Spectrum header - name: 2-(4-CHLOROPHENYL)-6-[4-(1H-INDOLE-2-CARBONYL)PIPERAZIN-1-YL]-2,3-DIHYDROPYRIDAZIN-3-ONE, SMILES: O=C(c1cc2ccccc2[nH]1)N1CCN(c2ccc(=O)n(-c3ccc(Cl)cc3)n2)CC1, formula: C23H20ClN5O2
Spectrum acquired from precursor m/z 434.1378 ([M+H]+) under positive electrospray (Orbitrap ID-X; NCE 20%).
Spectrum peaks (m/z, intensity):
121.0644/5
144.0438/100 C9H6NO+
291.1004/23 C14H16ClN4O+
317.0791/7 C15H14ClN4O2+
325.0407/3
434.1374/47 C23H21ClN5O2+
